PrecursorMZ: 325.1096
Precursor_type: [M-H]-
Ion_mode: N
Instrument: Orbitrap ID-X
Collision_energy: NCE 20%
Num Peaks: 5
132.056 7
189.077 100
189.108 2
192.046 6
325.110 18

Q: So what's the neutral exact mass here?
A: 326.1179
Q: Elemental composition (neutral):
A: C17H15FN4O2
Q: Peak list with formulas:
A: 189.077 C9H9N4O-; 132.056 C7H6N3-
Q: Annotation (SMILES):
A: O=C(Cc1ccccc1F)NCC(=O)Nc1nc2ccccc2[nH]1
Q: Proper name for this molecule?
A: N-{[(1H-1,3-BENZODIAZOL-2-YL)CARBAMOYL]METHYL}-2-(2-FLUOROPHENYL)ACETAMIDE
